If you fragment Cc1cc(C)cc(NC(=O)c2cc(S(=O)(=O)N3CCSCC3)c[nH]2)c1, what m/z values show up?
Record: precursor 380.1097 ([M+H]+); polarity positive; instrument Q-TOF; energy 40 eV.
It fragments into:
```
102.0378[7]
104.0536[10]
106.0654[4]
107.0733[7]
120.0808[2]
121.0892[100]
165.9995[10]
185.1084[2]
186.0922[2]
195.0927[9]
198.0796[12]
213.1029[17]
```
CCS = 201.9
